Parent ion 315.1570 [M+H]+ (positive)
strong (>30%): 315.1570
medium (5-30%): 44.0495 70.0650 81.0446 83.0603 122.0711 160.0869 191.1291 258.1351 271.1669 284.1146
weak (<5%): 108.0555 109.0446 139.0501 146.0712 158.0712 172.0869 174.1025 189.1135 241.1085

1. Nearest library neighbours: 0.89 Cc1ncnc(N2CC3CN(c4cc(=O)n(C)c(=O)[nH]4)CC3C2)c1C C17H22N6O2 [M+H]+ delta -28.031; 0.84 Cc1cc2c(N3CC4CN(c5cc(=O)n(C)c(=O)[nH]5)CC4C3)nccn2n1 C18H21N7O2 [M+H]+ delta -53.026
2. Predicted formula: C15H18N6O2
3. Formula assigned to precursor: C15H19N6O2+
4. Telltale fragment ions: 70.0650 = pyrrolinium (proline/pyrrolidine immonium)
5. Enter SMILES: n1ccc(N2CC3CN(c4cc(=O)n(C)c(=O)[nH]4)CC3C2)nc1
6. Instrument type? Orbitrap ID-X, MSn scans merged into one pseudo-MS2
7. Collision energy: stepped or merged NCE 15/20/30/40/60
